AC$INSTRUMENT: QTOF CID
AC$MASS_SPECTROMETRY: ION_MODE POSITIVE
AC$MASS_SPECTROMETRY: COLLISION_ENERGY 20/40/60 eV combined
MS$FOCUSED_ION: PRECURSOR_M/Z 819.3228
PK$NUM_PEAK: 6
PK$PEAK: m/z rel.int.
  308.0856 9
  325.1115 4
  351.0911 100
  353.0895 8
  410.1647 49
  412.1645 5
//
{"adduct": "[2M+H]+", "formula": "C21H23N5O2S", "fragments": "410.1647 C21H24N5O2S+; 351.0911 C18H15N4O2S+; 308.0856 C17H14N3OS+", "smiles": "c1cccc(-n2c(SCC(=O)NC(=O)NC(C)C)nnc2-c2cccc(C)c2)c1"}
